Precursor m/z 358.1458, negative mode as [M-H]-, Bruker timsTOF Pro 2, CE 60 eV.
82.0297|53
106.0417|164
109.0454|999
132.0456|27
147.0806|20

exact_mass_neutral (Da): 359.1533
Elemental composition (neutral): C20H22FNO4
Write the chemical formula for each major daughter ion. 109.0454 C7H6F-; 106.0417 C7H6O-; 82.0297 C4H4NO-
Sum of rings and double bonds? 10
Output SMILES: COc1cccc(C(C(=O)O)N2CCC(O)(Cc3ccc(F)cc3)C2)c1
Name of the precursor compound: 2-{3-[(4-fluorophenyl)methyl]-3-hydroxypyrrolidin-1-yl}-2-(3-methoxyphenyl)acetic acid
